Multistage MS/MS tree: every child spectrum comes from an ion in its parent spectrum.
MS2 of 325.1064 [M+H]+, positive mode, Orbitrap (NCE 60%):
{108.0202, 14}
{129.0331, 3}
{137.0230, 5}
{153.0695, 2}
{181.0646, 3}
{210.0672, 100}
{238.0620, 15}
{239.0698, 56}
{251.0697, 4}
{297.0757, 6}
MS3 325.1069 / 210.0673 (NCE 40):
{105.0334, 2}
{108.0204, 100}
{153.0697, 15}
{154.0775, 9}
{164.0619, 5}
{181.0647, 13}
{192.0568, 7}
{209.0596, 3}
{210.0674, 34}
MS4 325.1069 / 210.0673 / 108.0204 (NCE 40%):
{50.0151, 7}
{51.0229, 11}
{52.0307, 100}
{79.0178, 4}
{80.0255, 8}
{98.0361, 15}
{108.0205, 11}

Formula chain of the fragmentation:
C19H17O5+, minus C5H7O3 gives C14H10O2+
Q: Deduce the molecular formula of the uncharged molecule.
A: C19H16O5
Q: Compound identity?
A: Efloxate
Q: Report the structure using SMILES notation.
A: CCOC(=O)COc1ccc2c(=O)cc(-c3ccccc3)oc2c1
